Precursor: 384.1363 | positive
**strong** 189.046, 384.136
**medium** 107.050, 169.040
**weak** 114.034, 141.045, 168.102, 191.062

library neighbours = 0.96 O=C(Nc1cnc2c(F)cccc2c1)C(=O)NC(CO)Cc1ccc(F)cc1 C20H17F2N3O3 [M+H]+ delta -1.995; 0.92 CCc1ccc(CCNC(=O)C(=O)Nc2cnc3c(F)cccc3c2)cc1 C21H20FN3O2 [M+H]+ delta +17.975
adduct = [M+H]+
candidate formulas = C14H24Cl2FN5O2 (-0.2 ppm), C20H18FN3O4 (+2.3 ppm), C16H20F2N5O2P (-8.5 ppm); 120 CHNOPSFCl formulas within 10 ppm
formula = C20H18FN3O4
fragments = 189.046 C10H6FN2O+; 169.040 C10H5N2O+; 141.045 C9H5N2+; 107.050 C7H7O+
smiles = O=C(Nc1cnc2c(F)cccc2c1)C(=O)NC(CO)Cc1ccc(O)cc1
instrument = Bruker timsTOF Pro 2
collision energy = stepped 20/40/60 eV
ccs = 193.8
